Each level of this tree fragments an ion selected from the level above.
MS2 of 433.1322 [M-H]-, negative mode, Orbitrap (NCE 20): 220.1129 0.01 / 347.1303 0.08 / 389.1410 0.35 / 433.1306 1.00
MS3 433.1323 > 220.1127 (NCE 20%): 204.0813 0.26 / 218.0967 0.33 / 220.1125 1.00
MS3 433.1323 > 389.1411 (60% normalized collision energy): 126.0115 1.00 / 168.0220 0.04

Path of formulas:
C25H22ClN2O3- -(C9H8ClNO3)-> C16H14N-
C25H22ClN2O3- -(CO2)-> C24H22ClN2O-
{"formula": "C25H23ClN2O3", "smiles": "CC(=O)N1c2ccc(-c3ccc(C(=O)O)cc3)cc2C(Nc2ccc(Cl)cc2)CC1C"}
